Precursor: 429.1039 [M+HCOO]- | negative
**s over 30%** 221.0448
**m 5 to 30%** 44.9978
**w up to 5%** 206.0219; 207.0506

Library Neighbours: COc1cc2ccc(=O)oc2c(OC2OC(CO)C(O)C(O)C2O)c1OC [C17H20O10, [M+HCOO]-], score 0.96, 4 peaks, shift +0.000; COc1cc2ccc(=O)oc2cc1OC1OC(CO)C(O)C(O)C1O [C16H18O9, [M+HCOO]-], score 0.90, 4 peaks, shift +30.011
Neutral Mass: 384.1056
Candidate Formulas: C17H20O10 (+0.1 ppm), C11H13FN10O5 (+0.7 ppm), C12H23F3O8S (-2.3 ppm), C14H23ClF5O2P (+3.3 ppm); 78 CHNOPSFCl formulas within 5 ppm
Formula: C17H20O10
Fragments: 221.0448 C11H9O5-; 44.9978 CHO2-
Class: Coumarins and derivatives / Coumarin glycosides
Np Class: Shikimates and Phenylpropanoids; Coumarins
Groups: alcohol; methoxy; glycoside; benzene ring
Smiles: COc1cc2ccc(=O)oc2c(OC)c1OC1OC(CO)C(O)C(O)C1O
Name: Calycanthoside
Instrument: Orbitrap ID-X
Collision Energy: NCE 20
